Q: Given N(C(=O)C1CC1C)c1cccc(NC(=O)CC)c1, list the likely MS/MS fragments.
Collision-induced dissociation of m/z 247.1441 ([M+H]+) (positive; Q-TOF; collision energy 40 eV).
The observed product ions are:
+++ [over 30%]	109.0765 [C6H9N2+]
++ [5 to 30%]	83.0501 [C5H7O+] 92.0502 [C6H6N+]
+ [up to 5%]	107.0616 [C6H7N2+] 108.0685 [C6H8N2+] 135.0560 [C7H7N2O+] 165.1030 [C9H13N2O+]
CCS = 159.9
